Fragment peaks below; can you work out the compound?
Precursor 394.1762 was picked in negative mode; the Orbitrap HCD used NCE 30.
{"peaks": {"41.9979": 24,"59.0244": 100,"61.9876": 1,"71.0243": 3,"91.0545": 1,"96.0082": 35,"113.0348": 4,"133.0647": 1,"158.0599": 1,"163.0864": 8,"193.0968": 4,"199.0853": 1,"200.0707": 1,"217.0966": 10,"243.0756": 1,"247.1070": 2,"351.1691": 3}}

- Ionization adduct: [M-H]-
- Which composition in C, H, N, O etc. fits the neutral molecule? C22H25N3O4
- Predicted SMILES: O=C(CC1NC(=O)N(CCc2ccccc2)C1=O)NC(CO)Cc1ccccc1
